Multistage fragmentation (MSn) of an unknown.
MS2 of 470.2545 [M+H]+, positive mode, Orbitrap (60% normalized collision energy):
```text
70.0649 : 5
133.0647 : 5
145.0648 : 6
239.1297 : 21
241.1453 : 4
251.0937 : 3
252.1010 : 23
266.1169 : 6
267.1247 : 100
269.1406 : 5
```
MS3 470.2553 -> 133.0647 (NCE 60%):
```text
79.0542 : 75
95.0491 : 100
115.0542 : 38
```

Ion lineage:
C28H32N5O2+ -(C19H23N5O)-> C9H9O+
{"formula": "C28H31N5O2", "smiles": "CC1(C)C(=O)N(C2CCc3c(O)cccc32)c2nc(Nc3cccc(CN4CCCC4)c3)ncc21"}
